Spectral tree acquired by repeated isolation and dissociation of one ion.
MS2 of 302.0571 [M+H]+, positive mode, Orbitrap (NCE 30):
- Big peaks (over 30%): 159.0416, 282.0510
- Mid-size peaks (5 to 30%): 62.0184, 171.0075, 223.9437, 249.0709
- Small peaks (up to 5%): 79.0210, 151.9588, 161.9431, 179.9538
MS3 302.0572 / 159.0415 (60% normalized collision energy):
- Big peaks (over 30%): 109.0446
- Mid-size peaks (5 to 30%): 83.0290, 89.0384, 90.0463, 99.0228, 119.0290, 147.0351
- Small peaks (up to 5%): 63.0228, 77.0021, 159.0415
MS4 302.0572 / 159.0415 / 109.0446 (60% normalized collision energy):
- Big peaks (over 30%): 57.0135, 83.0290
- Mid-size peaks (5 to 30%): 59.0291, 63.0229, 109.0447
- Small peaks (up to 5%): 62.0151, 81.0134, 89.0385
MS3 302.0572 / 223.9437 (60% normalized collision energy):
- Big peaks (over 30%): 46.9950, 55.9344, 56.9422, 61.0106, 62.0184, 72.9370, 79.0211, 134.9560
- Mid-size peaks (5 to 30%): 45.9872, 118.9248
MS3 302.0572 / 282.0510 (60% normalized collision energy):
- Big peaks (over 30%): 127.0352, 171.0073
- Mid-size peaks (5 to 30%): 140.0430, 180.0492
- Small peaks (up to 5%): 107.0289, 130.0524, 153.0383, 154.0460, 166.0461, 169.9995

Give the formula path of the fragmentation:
C12H11F3N3OS+, minus C4H5N3OS gives C8H6F3+, minus CF2 gives C7H6F+
C12H11F3N3OS+, minus FH gives C12H10F2N3OS+
What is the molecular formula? C12H10F3N3OS. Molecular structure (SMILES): Cc1n[nH]c(SCc2cccc(C(F)(F)F)c2)nc1=O.
